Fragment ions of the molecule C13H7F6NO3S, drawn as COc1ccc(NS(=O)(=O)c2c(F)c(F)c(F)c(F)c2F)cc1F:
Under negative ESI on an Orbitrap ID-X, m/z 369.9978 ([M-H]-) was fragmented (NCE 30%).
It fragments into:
w, <5%: m/z 369.998
m, 5-30%: m/z 271.006 291.012 334.968 354.974
s, >30%: m/z 166.992
